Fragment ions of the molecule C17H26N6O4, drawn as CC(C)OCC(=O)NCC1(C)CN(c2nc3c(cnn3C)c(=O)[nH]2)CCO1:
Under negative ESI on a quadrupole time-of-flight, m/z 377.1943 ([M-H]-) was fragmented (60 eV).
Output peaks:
{107.061, 16} <C6H7N2->
{149.046, 23} <C6H5N4O->
{164.058, 30} <C6H6N5O->
{165.041, 33}
{178.073, 100} <C7H8N5O->
{188.058, 34} <C8H6N5O->
{190.074, 92} <C8H8N5O->
{204.089, 26} <C9H10N5O->
Collision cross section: 190.0
